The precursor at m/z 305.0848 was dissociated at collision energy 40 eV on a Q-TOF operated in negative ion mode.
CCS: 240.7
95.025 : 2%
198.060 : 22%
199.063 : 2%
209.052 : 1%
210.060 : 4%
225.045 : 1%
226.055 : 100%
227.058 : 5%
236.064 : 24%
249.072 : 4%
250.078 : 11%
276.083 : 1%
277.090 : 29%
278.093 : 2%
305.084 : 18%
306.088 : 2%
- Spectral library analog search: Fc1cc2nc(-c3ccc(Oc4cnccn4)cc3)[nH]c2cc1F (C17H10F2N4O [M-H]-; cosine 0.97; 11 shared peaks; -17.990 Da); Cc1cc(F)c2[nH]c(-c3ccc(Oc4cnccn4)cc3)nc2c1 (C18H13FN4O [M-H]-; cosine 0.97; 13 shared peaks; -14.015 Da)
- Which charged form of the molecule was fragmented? [M-H]-
- What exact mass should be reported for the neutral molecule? 306.0917
- MolecularFormula: C17H11FN4O
- Give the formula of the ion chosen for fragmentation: C17H10FN4O-
- SMILES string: Fc1ccc2nc(-c3ccc(Oc4cnccn4)cc3)[nH]c2c1
